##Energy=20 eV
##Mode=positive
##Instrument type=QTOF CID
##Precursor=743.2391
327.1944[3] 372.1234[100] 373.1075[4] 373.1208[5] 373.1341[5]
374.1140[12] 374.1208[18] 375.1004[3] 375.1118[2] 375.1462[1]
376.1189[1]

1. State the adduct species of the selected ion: [2M+H]+
2. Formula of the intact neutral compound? C18H18ClN5O2
